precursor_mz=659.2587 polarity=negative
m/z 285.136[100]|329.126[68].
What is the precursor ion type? [2M-H]-
Composition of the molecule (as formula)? C16H18N4O4
What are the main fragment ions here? 329.126 C16H17N4O4-; 285.136 C15H17N4O2-
Which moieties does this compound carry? carboxylic acid, amide, pyridine
Connectivity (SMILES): O=C(O)C(C(=O)NCc1nc(-c2ccncc2)no1)C1CCCC1
MS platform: Bruker timsTOF Pro 2
CE: 20 eV
CCS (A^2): 251.8
